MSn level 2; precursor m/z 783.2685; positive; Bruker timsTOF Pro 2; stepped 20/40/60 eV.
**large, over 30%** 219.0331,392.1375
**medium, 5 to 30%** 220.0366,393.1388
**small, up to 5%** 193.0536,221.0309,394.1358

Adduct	[2M+H]+
Formula	C19H22ClN3O4
Smiles	Cc1c(C(=O)N(CCC(=O)O)C2CCOCC2)cnn1-c1ccccc1Cl
